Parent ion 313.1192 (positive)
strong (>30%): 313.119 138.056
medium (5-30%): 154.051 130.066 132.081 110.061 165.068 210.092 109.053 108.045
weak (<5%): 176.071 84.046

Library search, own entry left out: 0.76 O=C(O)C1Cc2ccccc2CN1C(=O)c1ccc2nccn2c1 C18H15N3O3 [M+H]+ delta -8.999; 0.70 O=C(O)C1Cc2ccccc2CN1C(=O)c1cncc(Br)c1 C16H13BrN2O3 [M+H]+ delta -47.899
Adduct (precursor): [M+H]+
Composition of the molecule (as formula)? C17H16N2O4
Structure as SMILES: Cn1cc(C(=O)N2Cc3ccccc3CC2C(=O)O)ccc1=O
Compound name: 2-(1-methyl-6-oxo-1,6-dihydropyridine-3-carbonyl)-1,2,3,4-tetrahydroisoquinoline-3-carboxylic acid
Instrument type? Bruker timsTOF Pro 2
CE: stepped 20/40/60 eV
CCS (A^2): 177.2
